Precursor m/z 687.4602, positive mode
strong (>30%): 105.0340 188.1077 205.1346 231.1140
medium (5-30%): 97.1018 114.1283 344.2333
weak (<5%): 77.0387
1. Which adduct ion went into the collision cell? [2M+H]+
2. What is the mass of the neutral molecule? 343.2260
3. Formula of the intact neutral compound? C20H29N3O2
4. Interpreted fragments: 205.1346 C12H17N2O+; 188.1077 C12H14NO+; 105.0340 C7H5O+
5. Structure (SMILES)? C1(C)(CNC(=O)NC2CCN(C(=O)c3ccccc3)CC2)CCCC1
6. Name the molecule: 1-(1-benzoylpiperidin-4-yl)-3-[(1-methylcyclopentyl)methyl]urea
7. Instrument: Bruker timsTOF Pro 2
8. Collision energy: 60 eV
9. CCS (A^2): 271.8
